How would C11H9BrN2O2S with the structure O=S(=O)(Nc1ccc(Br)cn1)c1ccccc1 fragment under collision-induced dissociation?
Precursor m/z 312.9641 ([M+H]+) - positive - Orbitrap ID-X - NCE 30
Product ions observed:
Abundant (>30%): [95.049, 141.001 [C6H5O2S+], 171.963 [C5H5BrN2+], 246.987, 312.964 [C11H10BrN2O2S+]]
Less abundant (5-30%): [77.039 [C6H5+], 105.045, 294.954 [C11H8BrN2OS+]]
Low abundance (<5%): [53.039, 245.979]
